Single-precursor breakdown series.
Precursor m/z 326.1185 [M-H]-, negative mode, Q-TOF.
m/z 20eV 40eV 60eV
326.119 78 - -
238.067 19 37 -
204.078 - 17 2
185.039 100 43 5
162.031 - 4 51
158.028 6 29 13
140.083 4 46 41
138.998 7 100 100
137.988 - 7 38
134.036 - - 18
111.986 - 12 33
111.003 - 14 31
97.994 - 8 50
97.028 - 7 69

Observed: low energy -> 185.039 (C7H9N2O2S-) base peak; high energy -> 138.998 (C5H3N2OS-) base peak.
What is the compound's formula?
C14H21N3O4S
In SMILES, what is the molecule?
CCOC(=O)Cc1csc(NC(=O)C(NC(C)=O)C(C)C)n1
